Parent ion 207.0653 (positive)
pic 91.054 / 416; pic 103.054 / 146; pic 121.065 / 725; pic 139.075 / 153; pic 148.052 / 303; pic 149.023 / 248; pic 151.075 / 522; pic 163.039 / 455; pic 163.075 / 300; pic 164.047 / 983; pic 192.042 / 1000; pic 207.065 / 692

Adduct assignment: [M+H]+
Q: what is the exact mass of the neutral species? 206.0579
So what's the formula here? C11H10O4
Fragment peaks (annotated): 192.042 C10H8O4+; 164.047 C9H8O3+; 163.039 C9H7O3+
Neutral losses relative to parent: CH3 (a methyl radical) to 192.042
Which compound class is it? Coumarins and derivatives
Biosynthesis-based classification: Shikimates and Phenylpropanoids > Coumarins
Candidate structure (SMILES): COc1cc(OC)c2ccc(=O)oc2c1
Name: citropten
MS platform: Orbitrap ID-X
Which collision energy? 45% (normalized)
